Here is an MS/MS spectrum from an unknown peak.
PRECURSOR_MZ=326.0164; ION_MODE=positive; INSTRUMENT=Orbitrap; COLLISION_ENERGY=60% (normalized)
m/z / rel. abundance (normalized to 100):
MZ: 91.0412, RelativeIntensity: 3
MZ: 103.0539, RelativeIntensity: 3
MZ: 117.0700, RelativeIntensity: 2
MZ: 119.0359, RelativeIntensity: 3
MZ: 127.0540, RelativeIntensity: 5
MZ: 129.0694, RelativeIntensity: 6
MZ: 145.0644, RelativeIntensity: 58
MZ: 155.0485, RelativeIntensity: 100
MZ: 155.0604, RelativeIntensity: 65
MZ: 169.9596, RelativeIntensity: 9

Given [M+H]+, one obtains M = 326.0164 - 1.0073 = 325.0091 Da.
Allowing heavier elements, C17H12BrNO fits at -3.4 ppm (RDBE 12).
Fragment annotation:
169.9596 C6H5BrN+, loss of C11H8O
155.0485 C11H7O+, loss of C6H6BrN
129.0694 C10H9+, loss of C7H4BrNO
127.0540 C10H7+, loss of C7H6BrNO
119.0359 C7H5NO+, loss of C10H8Br
Substructures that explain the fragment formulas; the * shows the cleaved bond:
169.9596 *Nc1ccccc1Br
155.0485 *C(=O)c1cccc2ccccc12
129.0694 *c1cccc2ccccc12
127.0540 *c1cccc2ccccc12
The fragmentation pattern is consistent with Brc1ccccc1NC(=O)c1cccc2ccccc12, formula C17H12BrNO.
